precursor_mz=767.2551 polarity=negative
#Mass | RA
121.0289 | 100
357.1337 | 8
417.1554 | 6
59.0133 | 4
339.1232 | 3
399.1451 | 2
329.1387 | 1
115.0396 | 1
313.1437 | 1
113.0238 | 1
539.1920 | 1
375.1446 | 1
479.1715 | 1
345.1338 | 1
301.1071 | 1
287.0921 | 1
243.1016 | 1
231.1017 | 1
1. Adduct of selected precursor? [M+HCOO]-
2. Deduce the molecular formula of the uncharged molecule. C38H42O14
3. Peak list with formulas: 121.0289 C7H5O2-; 59.0133 C2H3O2-
4. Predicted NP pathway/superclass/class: Terpenoids; Diterpenoids; Jatrophane diterpenoids
5. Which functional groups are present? ester, ketone, alcohol, benzene ring, epoxide
6. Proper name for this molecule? Kansuinine B
7. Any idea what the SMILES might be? C=C1C(OC(=O)c2ccccc2)C(O)C(=O)C(C)(C)C2OC2C(C)C(=O)C2(OC(C)=O)C(C1OC(=O)c1ccccc1)C(OC(C)=O)C(C)(O)C2O
8. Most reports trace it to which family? Euphorbiaceae
9. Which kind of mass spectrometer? Orbitrap ID-X
10. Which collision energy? NCE 15%
